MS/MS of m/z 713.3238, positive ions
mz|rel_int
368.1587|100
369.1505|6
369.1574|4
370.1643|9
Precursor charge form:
[2M+Na]+
What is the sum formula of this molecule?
C18H23N3O4
Calculated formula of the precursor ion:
C36H46N6NaO8+
Assign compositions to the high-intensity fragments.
368.1587 C18H23N3NaO4+
Instrument:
Bruker timsTOF Pro 2
Collision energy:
40 eV
Collision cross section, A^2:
244.9
